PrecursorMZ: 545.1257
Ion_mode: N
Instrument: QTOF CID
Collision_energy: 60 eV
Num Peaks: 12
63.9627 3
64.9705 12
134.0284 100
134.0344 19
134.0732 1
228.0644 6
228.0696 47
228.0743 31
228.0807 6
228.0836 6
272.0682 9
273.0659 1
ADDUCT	[2M-H]-
FORMULA	C11H15NO5S
FRAGMENTS	228.0696 C10H14NO3S-; 134.0284 C4H8NO2S-; 64.9705 HO2S-
GROUPS	carboxylic acid; sulfonamide; pyrrolidine; furan
SMILES	Cc1cc(S(=O)(=O)N2CCC(C(=O)O)C2)c(C)o1
NAME	1-[(2,5-dimethylfuran-3-yl)sulfonyl]pyrrolidine-3-carboxylic acid
